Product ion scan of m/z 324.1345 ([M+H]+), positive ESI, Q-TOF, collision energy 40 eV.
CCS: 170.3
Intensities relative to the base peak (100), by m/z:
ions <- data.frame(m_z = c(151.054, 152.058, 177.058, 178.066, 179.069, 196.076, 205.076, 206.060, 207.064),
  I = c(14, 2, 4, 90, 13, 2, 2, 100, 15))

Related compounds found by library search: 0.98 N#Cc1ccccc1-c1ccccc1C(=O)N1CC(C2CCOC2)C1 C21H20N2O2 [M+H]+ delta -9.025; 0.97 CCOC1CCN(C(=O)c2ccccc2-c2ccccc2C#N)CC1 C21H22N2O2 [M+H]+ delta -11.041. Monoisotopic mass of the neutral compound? 323.1270. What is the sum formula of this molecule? C18H17N3O3. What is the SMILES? CNC(=O)C(O)CNC(=O)c1ccccc1-c1ccccc1C#N. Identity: 3-({2'-cyano-[1,1'-biphenyl]-2-yl}formamido)-2-hydroxy-N-methylpropanamide.
